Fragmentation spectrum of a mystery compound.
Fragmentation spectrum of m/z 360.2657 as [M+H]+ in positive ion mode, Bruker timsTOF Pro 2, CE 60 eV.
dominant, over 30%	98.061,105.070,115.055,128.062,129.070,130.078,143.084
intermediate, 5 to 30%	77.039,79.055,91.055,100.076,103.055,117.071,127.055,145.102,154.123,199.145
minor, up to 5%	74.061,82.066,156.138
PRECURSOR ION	C21H34N3O2+
FRAGMENTS	130.078 C10H10+; 105.070 C8H9+; 98.061 C5H8NO+
DIAGNOSTIC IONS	100.076 = methylene-morpholinium; 91.055 = benzyl/tropylium
FORMULA	C21H33N3O2
RDBE	7
GROUPS	tertiary amine; urea; benzene ring; morpholine
NAME	3-[(4-methylphenyl)methyl]-N-{[4-(2-methylpropyl)morpholin-2-yl]methyl}azetidine-1-carboxamide
SMILES	Cc1ccc(CC2CN(C(=O)NCC3CN(CC(C)C)CCO3)C2)cc1
